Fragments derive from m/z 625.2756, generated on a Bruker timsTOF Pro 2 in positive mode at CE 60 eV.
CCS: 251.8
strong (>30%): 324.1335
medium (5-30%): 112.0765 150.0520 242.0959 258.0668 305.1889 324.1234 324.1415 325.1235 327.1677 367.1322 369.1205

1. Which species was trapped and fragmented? [2M+Na]+
2. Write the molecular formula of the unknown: C16H19N3O3
3. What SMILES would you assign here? CCOc1ccc(C(=O)N2CCCC2c2cc(C)no2)cn1
4. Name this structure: 2-ethoxy-5-[2-(3-methyl-1,2-oxazol-5-yl)pyrrolidine-1-carbonyl]pyridine
